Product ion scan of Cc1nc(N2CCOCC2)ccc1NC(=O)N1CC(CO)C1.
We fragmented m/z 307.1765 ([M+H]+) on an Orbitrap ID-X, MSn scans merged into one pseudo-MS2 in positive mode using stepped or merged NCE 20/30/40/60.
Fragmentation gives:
220.1081 ... 100
176.0818 ... 64
105.0447 ... 22
307.1764 ... 17
151.0501 ... 14
78.0337 ... 10
174.0662 ... 6
133.0396 ... 3
